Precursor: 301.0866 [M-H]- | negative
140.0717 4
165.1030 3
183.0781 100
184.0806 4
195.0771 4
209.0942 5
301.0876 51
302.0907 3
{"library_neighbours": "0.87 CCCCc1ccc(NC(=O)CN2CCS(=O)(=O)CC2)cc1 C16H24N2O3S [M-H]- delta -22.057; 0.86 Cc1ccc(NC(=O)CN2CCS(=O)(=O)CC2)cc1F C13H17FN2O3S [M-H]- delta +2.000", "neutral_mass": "302.0936", "candidate_formulas": "C12H18N2O5S (+0.8 ppm), C15H23ClS2 (+3.0 ppm), C7H13F3N6O4 (-3.8 ppm), C13H19O6P (+6.5 ppm); 57 CHNOPSFCl formulas within 10 ppm", "formula": "C12H18N2O5S", "fragments": "209.0942 C10H13N2O3-, 195.0771 C9H11N2O3-, 183.0781 C8H11N2O3-, 140.0717 C7H10NO2-", "smiles": "C1CS(=O)(=O)CCN1C(=O)N1CCC2C(C1)C2C(=O)O", "instrument": "Bruker timsTOF Pro 2", "collision_energy": "20 eV", "ccs": "174.9"}
